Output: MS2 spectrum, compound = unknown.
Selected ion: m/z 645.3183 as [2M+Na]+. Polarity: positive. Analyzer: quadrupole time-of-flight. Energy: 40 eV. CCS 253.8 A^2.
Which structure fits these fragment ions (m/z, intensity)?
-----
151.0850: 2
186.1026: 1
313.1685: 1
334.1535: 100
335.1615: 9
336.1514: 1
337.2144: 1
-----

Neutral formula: C18H21N3O2
Suggested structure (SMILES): c1cc(NC(=O)CCC2CCCO2)ccc1-c1nccc(C)n1
Compound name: N-[4-(4-methylpyrimidin-2-yl)phenyl]-3-(oxolan-2-yl)propanamide
